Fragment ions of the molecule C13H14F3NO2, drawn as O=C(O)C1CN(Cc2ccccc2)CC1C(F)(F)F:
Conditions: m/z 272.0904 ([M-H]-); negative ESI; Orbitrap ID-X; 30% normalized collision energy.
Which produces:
large (>30%): 89.0202 69.0140 272.0895 168.0811
medium (5-30%): 49.0078 252.0832 184.0759 204.0820 188.0872 118.0655 133.0099 85.0089
